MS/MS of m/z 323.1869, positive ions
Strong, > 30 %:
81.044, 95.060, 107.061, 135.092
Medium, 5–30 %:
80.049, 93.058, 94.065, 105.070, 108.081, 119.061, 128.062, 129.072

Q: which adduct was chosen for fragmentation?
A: [M+H]+
Q: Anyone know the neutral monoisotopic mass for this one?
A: 322.1794
Q: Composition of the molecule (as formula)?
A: C19H22N4O
Q: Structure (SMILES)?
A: O=C(NC1C2Cc3ccccc3C21)N1CCC(c2ccn[nH]2)CC1
Q: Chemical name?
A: N-{1H,1aH,6H,6aH-cyclopropa[a]inden-1-yl}-4-(1H-pyrazol-5-yl)piperidine-1-carboxamide
Q: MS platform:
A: Bruker timsTOF Pro 2
Q: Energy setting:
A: 60 eV
Q: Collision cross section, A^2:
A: 181.1
